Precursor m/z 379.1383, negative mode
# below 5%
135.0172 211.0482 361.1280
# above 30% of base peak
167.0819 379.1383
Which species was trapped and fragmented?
[M-H]-
Monoisotopic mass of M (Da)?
380.1460
Determine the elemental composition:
C18H19F3N4O2
Give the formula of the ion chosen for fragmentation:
C18H18F3N4O2-
Peak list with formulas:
211.0482 C10H6F3N2-, 167.0819 C8H11N2O2-, 135.0172 C4H2F3N2-
Annotated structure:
n1ccc(C(F)(F)F)n1-c1cccc(C(=O)NC2(C(=O)NC)CCCC2)c1
Instrument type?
Orbitrap ID-X
Which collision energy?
NCE 20
